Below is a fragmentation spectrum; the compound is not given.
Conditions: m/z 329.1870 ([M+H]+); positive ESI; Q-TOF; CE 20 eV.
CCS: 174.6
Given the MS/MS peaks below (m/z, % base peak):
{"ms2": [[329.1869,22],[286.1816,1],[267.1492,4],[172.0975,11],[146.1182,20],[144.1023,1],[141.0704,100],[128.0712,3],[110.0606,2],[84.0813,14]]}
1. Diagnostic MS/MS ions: 84.0813 = tetrahydropyridinium (piperidine type)
2. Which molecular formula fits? C19H24N2O3
3. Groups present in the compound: alcohol, urea, benzene ring, piperidine
4. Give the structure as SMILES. O=C(NCc1cccc2ccccc12)N1CCCC(OCCO)C1
